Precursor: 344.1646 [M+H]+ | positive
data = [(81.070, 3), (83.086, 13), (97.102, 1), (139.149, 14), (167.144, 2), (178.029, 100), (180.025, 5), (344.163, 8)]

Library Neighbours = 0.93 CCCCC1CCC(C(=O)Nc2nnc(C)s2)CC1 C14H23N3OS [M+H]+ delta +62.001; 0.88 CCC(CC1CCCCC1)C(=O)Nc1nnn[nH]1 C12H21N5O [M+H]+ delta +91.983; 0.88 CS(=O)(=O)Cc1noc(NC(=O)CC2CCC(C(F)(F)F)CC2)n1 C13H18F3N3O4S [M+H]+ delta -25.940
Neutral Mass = 343.1566
Candidate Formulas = C15H23ClFN5O (-0.6 ppm), C15H31ClFNS2 (+0.8 ppm), C15H25N3O4S (+2.2 ppm), C13H27F2N3OS2 (+2.8 ppm), C12H23F2N3O6 (+5.3 ppm); 51 CHNOPSFCl formulas within 10 ppm
Formula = C15H25N3O4S
Fragments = 139.149 C10H19+; 83.086 C6H11+
Rdbe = 5
Smiles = CC(C)(C)C1CCC(C(=O)Nc2nc(CS(C)(=O)=O)no2)CC1
Instrument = Bruker timsTOF Pro 2
Collision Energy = 20 eV
Ccs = 189.8
